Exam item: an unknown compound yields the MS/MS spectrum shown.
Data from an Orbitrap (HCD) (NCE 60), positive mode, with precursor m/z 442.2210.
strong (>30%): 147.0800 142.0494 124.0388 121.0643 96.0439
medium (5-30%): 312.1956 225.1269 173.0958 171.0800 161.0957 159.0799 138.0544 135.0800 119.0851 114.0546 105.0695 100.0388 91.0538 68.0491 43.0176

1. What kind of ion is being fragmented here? [M+H]+
2. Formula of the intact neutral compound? C25H31NO6
3. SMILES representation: CC(=O)OCC(=O)C12N=C(C)OC1CC1C3CCC4=CC(=O)C=CC4(C)C3C(O)CC12C
4. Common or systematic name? Deflazacort
